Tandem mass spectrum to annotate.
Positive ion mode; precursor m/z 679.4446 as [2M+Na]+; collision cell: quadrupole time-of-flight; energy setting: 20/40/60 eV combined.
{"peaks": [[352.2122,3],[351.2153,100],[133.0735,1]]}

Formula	C19H28N4O
Name	1-{[2-(2-methylpropyl)phenyl]methyl}-3-[(1,3,5-trimethyl-1H-pyrazol-4-yl)methyl]urea
Smiles	Cc1nn(C)c(C)c1CNC(=O)NCc1ccccc1CC(C)C
